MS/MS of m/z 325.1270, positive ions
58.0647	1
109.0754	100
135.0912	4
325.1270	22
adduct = [M+H]+
neutral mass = 324.1198
formula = C15H15F3N4O
fragments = 135.0912 C8H11N2+; 109.0754 C6H9N2+
rdbe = 9
smiles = Cn1ncc2c1CCCN(C(=O)c1ncccc1C(F)(F)F)C2
instrument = Orbitrap ID-X
collision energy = 20% (normalized)
